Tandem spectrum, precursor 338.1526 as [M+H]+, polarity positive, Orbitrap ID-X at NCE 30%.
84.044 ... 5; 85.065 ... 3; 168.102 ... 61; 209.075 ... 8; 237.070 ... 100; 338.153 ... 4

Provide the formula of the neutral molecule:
C16H23N3O3S
Rings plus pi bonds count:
7
Which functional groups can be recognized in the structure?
amide, thioether, pyrimidine
Inferred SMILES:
CC(C)c1cc(=O)n2c(n1)SCC2CC(=O)NCC1CCCO1
